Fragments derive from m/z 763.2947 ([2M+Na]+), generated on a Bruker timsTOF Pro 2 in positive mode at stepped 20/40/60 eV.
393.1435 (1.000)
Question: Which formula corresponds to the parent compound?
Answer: C20H22N2O5
